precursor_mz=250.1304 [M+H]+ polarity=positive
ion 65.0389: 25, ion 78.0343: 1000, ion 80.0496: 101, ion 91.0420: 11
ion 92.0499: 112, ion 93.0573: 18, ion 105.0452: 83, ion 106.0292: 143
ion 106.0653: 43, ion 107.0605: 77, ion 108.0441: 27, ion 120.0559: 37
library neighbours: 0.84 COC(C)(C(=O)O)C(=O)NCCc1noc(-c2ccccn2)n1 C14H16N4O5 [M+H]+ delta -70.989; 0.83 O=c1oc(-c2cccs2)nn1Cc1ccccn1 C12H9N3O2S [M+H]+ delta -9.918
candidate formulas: C11H15N5O2 (+2.2 ppm), C11H23NOS2 (+4.1 ppm), C10H20ClN3O2 (-5.1 ppm), C6H16ClN9 (+5.6 ppm), C10H19NO6 (+7.6 ppm); 8 CHNOPSFCl formulas within 10 ppm
formula: C11H15N5O2
precursor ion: C11H16N5O2+
smiles: CCOCC(O)Cn1nnnc1-c1ccccn1
instrument: Bruker timsTOF Pro 2
collision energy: 40 eV
ccs: 160.8
